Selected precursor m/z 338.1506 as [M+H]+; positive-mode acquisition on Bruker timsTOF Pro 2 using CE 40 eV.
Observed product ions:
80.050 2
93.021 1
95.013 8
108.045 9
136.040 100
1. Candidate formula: C19H19N3O3
2. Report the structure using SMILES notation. COc1ccc(C(=O)N2CCCCC2c2nc3ccccc3o2)cn1
